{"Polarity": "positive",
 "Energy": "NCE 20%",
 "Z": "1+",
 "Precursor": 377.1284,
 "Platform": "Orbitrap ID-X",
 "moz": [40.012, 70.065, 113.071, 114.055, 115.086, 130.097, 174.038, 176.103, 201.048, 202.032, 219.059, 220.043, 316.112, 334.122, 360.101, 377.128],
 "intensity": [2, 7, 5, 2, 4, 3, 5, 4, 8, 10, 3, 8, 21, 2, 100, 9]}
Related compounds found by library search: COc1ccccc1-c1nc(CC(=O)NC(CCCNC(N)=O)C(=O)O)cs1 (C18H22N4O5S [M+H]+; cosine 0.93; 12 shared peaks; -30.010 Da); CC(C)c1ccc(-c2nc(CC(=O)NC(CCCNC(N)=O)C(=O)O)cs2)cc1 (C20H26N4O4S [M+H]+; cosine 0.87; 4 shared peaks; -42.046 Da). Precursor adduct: [M+H]+. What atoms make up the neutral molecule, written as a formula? C17H20N4O4S. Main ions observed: 360.101 C17H18N3O4S+; 316.112 C16H18N3O2S+; 202.032 C11H8NOS+; 201.048 C11H9N2S+; 174.038 C10H8NS+; 115.086 C5H11N2O+; 113.071 C5H9N2O+; 70.065 C4H8N+. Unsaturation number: 10. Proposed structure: C(C(=O)NC(CCCNC(N)=O)C(=O)O)c1csc(-c2ccccc2)n1.
